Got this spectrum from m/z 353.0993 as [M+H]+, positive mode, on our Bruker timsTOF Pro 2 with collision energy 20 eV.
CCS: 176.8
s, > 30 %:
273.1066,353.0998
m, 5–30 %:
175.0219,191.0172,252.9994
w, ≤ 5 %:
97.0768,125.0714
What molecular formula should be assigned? C16H20N2O3S2. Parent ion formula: C16H21N2O3S2+. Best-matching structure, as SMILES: CC1CN(C(=O)c2sc3ccccc3c2CS(C)(=O)=O)CCN1.
